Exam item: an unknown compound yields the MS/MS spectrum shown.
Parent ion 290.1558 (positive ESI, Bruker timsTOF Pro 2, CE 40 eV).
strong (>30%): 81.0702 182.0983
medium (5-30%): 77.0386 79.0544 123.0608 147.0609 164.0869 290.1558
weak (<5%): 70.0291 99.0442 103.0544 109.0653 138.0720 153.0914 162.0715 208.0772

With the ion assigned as [M+H-NH3]+, the free molecule has mass 290.1558 + 16.0193 = 306.1751.
The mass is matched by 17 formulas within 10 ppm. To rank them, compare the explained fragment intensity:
C17H23FN2O2 +2.3 ppm, 100%
C12H26N4O3S +8.2 ppm, 93%
C10H20F2N8O +7.4 ppm, 92%
C14H24F2N2O3 -1.4 ppm, 89%
No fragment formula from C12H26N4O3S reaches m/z 123.0608, yet C17H23FN2O2 explains it as C8H8F+.
Top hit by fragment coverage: C17H23FN2O2 [+2.3 ppm, RDBE 7]
Product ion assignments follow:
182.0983 C10H13FNO+, loss of C7H8O
164.0869 C10H11FN+, loss of C7H10O2
123.0608 C8H8F+, loss of C9H13NO2
81.0702 C6H9+, loss of C11H12FNO2
79.0544 C6H7+, loss of C11H14FNO2
Explained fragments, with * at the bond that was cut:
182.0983 *N1CCOC(c2cccc(F)c2)C1
123.0608 *CC(*)c1cccc(F)c1
81.0702 *C1CCCC(*)C1
Confirmed: NC1CCCC(C(=O)N2CCOC(c3cccc(F)c3)C2)C1 (C17H23FN2O2).
